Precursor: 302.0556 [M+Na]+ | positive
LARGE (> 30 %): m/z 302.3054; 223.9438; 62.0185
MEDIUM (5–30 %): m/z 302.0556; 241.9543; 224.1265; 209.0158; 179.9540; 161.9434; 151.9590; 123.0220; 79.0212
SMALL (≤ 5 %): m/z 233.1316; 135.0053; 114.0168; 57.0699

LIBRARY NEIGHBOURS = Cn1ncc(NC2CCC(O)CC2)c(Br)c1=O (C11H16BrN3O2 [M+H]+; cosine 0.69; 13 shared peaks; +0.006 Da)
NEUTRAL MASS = 279.0662
FORMULA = C14H14ClNO3
RDBE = 8
INSTRUMENT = Orbitrap ID-X
COLLISION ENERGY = NCE 20
